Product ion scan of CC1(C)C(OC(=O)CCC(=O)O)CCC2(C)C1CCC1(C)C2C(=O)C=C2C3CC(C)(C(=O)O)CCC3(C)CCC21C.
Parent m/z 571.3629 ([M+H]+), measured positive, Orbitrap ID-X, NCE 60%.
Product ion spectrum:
strong (> 30 %): 173.1321 [C13H17+],149.0956 [C10H13O+],135.1164 [C10H15+],133.1007 [C10H13+],121.1007 [C9H13+],119.0850 [C9H11+],109.1007 [C8H13+],107.0851 [C8H11+],105.0695 [C8H9+],95.0851 [C7H11+],93.0694 [C7H9+],81.0694 [C6H9+].
